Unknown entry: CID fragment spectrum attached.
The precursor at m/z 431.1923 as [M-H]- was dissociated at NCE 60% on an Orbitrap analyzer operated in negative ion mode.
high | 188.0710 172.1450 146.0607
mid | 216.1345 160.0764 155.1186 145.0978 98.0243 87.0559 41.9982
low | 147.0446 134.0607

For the [M-H]- case the neutral comes to 431.1923 + 1.0073 = 432.1996 Da.
Note: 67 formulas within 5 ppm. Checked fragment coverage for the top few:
C14H25FN10O5 +0.5 ppm, 100%
C15H29N8O5P -0.6 ppm, 100%
C16H29ClN8O4 -1.0 ppm, 100%
C19H27F3N4O4 +2.6 ppm, 100%
C21H28N4O6 -3.0 ppm, 100%
Fragment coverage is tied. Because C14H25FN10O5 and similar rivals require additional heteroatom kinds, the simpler C21H28N4O6 is chosen (-3.0 ppm; RDBE 10).
How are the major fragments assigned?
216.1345 C9H18N3O3-, loss of C12H9NO3
188.0710 C11H10NO2-, loss of C10H17N3O4
172.1450 C8H18N3O-, loss of C13H9NO5
146.0607 C9H8NO-, loss of C12H19N3O5
145.0978 C6H13N2O2-, loss of C15H14N2O4
Product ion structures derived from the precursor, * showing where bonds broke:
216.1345 *NCCCCC(NC(=O)C(C)N)C(=O)O
188.0710 *Cc1c(C)c2ccc(N)cc2oc1=O
172.1450 *NCCCCC(*)NC(=O)C(C)N
145.0978 *NCCCCC(N*)C(=O)O
Compound: D-Ala-Lys-AMCA. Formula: C21H28N4O6. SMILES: O=C(Cc1c(C)c2ccc(N)cc2oc1=O)NCCCCC(NC(=O)C(C)N)C(=O)O.
